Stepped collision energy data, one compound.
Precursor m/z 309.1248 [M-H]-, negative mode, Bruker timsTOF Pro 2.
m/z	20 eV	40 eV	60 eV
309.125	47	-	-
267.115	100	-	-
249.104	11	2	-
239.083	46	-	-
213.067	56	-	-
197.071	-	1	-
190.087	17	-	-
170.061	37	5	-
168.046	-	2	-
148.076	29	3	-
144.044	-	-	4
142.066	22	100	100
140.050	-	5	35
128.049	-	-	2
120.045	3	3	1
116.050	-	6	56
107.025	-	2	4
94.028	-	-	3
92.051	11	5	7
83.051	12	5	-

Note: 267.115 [C16H15N2O2-] is the top peak at low CE, replaced by 142.066 [C10H8N-] once the energy is high.
Give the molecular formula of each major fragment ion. 267.115 C16H15N2O2-, 249.104 C16H13N2O-, 239.083 C14H11N2O2-, 213.067 C12H9N2O2-, 170.061 C11H8NO-, 142.066 C10H8N-, 140.050 C10H6N-, 92.051 C6H6N-. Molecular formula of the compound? C18H18N2O3. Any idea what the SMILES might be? O=C(NC1CC12CC(O)C2)c1ccc(=O)n(-c2ccccc2)c1.
